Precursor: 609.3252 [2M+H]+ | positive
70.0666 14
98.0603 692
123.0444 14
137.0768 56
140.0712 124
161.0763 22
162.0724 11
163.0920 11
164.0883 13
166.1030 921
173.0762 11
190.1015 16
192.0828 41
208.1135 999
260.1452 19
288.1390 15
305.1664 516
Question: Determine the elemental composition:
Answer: C17H21FN2O2
Question: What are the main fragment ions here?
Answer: 305.1664 C17H22FN2O2+, 208.1135 C12H15FNO+, 166.1030 C10H13FN+, 98.0603 C5H8NO+
Question: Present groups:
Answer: amide, lactam, benzene ring, aryl fluoride
Question: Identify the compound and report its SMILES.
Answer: Cc1cc(F)cc2c1CN(C(=O)CC1CCCC(=O)N1)CC2
Question: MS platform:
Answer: Bruker timsTOF Pro 2
Question: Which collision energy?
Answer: 60 eV
Question: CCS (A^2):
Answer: 232.2
